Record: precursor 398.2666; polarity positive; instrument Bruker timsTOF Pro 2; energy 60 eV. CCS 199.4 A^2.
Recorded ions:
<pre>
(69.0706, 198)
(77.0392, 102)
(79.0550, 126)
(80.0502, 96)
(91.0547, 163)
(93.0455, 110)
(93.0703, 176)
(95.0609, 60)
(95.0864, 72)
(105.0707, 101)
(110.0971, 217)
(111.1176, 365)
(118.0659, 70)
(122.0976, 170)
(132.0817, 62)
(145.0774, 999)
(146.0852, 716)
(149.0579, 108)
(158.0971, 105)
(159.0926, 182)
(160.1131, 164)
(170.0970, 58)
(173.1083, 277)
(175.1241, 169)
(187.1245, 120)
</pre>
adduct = [M+H]+
formula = C21H31N7O
smiles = CC1(C(=O)NCC23CCCC2CN(c2ccc4nnnn4n2)C3)CCCCCC1
